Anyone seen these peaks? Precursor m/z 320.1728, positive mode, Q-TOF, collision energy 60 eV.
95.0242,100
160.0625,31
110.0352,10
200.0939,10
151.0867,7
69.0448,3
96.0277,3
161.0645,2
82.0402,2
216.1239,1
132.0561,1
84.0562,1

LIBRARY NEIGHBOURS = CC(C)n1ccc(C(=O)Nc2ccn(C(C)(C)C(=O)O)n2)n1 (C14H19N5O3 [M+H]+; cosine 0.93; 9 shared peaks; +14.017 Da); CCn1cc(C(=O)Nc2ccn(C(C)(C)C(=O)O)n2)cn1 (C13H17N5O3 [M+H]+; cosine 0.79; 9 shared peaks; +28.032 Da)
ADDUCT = [M+H]+
NEUTRAL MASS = 319.1644
FORMULA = C15H21N5O3
GROUPS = carboxylic acid, amide, pyrazole
SMILES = CC(C)Cn1cc(C(=O)Nc2ccn(C(C)(C)C(=O)O)n2)cn1
